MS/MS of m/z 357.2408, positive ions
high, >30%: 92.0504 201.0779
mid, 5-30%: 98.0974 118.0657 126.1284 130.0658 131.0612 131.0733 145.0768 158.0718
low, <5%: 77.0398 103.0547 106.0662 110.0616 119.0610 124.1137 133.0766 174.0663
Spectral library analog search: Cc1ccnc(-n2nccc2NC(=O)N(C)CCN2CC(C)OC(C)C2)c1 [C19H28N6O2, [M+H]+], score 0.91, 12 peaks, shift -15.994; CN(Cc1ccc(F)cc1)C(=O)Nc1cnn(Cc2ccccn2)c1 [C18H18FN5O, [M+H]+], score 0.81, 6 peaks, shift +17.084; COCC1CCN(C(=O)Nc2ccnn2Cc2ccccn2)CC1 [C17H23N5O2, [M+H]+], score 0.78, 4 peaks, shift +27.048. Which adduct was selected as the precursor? [M+H]+. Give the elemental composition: C19H28N6O. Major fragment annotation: 201.0779 C10H9N4O+; 126.1284 C8H16N+; 92.0504 C6H6N+. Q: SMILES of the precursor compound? c1(-n2nccc2NC(=O)N(C)CCC2CCCCN2C)cc(C)ccn1. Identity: 1-methyl-1-[2-(1-methylpiperidin-2-yl)ethyl]-3-[1-(4-methylpyridin-2-yl)-1H-pyrazol-5-yl]urea. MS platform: Bruker timsTOF Pro 2. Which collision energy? 60 eV. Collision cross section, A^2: 189.3.
